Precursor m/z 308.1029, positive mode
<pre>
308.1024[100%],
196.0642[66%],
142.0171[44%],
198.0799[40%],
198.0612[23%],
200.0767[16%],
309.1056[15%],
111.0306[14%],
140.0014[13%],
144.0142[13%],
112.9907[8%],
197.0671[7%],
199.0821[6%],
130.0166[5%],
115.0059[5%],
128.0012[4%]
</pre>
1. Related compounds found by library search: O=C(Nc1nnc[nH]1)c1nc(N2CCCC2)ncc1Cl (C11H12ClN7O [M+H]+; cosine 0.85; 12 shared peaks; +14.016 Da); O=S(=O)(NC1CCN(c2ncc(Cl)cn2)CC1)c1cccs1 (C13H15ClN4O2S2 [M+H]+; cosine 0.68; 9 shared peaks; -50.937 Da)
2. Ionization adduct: [M+H]+
3. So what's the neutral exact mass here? 307.0948
4. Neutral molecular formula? C12H14ClN7O
5. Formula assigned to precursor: C12H15ClN7O+
6. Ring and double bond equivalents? 9
7. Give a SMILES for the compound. O=C(Nc1nnc[nH]1)c1nc(N2CCCCC2)ncc1Cl
8. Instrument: Bruker timsTOF Pro 2
9. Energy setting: 20/40/60 eV combined
10. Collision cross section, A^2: 168.9
